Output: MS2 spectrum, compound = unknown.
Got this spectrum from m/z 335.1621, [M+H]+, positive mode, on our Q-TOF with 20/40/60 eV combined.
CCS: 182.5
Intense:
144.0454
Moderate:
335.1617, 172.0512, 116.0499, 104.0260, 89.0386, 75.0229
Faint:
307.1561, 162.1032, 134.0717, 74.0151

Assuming [M+H]+, what neutral mass results? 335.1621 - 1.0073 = 334.1548 Da.
Accurate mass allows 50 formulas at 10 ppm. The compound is C18H18N6O (+1.8 ppm, 13 rings plus double bonds).
Peak-by-peak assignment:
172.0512 C9H6N3O+, loss of C9H13N3
162.1032 C9H12N3+, loss of C9H7N3O
144.0454 C9H6NO+, loss of C9H13N5
116.0499 C8H6N+, loss of C10H13N5O
104.0260 C5H2N3+, loss of C13H17N3O
89.0386 C7H5+, loss of C11H14N6O
75.0229 C6H3+, loss of C12H16N6O
Confirmed: O=C(c1ccc(-n2ccnn2)cc1)N1CCCCC1c1ncccn1 (C18H18N6O).
